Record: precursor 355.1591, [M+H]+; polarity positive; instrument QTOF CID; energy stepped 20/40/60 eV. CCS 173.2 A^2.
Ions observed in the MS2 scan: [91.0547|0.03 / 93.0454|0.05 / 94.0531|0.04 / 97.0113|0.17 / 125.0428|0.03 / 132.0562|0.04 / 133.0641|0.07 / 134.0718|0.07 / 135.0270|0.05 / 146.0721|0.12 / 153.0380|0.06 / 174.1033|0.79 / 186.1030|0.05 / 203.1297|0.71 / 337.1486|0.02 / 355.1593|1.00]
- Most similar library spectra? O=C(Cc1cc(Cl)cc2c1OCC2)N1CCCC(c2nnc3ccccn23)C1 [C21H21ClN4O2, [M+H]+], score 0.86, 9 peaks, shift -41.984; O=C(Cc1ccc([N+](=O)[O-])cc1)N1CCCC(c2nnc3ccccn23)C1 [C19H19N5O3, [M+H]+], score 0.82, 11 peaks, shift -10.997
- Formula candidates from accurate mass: C19H22N4OS (+1.1 ppm), C10H22F4N4O5 (-2.3 ppm), C16H20F6N2 (-3.5 ppm); 66 CHNOPSFCl formulas within 10 ppm
- MolecularFormula: C19H22N4OS
- Suggested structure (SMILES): O=C(CCCc1cccs1)N1CCCC(c2nnc3ccccn23)C1
